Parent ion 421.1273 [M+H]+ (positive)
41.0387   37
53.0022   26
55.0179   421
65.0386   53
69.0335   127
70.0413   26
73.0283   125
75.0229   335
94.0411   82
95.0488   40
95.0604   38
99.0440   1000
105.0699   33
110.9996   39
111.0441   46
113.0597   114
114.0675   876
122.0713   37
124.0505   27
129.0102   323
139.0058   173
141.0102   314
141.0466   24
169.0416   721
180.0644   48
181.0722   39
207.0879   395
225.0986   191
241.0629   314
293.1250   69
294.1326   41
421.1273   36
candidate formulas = C19H21ClN4O5 (-0.1 ppm), C17H20N6O5S (-3.7 ppm), C11H19F3N6O8 (-3.9 ppm), C19H24Cl2F2N2O2 (+4.1 ppm); 117 CHNOPSFCl formulas within 5 ppm
formula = C19H21ClN4O5
class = Imidazopyrimidines / Purines and purine derivatives
groups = ester, benzene ring, imidazole, pyrimidine, aryl chloride
name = Etofylline clofibrate
smiles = Cn1c(=O)c2c(ncn2CCOC(=O)C(C)(C)Oc2ccc(Cl)cc2)n(C)c1=O
instrument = Orbitrap ID-X, MSn scans merged into one pseudo-MS2
collision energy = NCE 20/30/40/60 merged
